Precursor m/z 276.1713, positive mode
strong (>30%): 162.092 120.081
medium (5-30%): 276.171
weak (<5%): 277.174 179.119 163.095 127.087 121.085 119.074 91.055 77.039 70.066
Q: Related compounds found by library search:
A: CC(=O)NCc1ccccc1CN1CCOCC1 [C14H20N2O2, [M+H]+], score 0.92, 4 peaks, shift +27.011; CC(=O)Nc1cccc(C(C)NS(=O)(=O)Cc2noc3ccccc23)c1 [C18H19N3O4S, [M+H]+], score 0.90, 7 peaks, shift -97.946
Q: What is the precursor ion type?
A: [M+H]+
Q: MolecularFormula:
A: C15H21N3O2
Q: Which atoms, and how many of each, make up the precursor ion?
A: C15H22N3O2+
Q: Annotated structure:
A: CC(=O)N(C)c1ccc(CNC(=O)C2CCCN2)cc1
Q: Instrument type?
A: Bruker timsTOF Pro 2
Q: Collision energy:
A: stepped 20/40/60 eV
Q: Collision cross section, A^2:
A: 159.5
